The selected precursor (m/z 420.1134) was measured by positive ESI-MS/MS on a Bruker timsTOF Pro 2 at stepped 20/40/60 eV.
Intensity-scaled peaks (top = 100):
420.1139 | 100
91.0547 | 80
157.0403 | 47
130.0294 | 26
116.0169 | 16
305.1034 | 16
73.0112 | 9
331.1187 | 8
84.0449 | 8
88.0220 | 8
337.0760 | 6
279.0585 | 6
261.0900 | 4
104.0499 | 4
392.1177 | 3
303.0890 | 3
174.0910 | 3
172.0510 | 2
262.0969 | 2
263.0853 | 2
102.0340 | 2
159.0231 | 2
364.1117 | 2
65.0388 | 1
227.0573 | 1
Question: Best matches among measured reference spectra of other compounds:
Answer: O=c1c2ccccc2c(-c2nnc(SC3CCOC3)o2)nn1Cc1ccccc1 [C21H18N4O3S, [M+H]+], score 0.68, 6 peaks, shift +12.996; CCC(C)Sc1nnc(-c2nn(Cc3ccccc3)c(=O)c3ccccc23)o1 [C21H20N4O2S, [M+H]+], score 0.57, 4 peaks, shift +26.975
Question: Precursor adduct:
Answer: [M+H]+
Question: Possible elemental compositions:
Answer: C12H18ClN9O6 (-1.8 ppm), C21H17N5O3S (+2.2 ppm), C21H20F2NO4P (-8.8 ppm); 203 CHNOPSFCl formulas within 10 ppm
Question: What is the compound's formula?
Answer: C21H17N5O3S
Question: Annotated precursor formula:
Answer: C21H18N5O3S+
Question: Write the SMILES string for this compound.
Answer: O=C1NCCC1Sc1nnc(-c2nn(Cc3ccccc3)c(=O)c3ccccc23)o1
Question: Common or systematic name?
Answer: 2-benzyl-4-{5-[(2-oxopyrrolidin-3-yl)sulfanyl]-1,3,4-oxadiazol-2-yl}-1,2-dihydrophthalazin-1-one
